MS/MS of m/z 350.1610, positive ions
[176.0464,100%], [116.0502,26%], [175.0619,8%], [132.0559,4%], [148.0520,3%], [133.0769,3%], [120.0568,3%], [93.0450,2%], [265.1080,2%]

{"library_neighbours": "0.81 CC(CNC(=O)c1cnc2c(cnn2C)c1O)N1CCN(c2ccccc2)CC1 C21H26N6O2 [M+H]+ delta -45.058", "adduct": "[M+H]+", "candidate_formulas": "C19H19N5O2 (-0.4 ppm), C10H26Cl2FN7O (-6.5 ppm), C11H20FN7O5 (+7.8 ppm); 49 CHNOPSFCl formulas within 10 ppm", "formula": "C19H19N5O2", "precursor_ion": "C19H20N5O2+", "smiles": "CC(C)N(Cc1ccc(C#N)cc1)C(=O)c1cnc2c(cnn2C)c1O", "instrument": "Bruker timsTOF Pro 2", "collision_energy": "40 eV", "ccs": "186.7"}
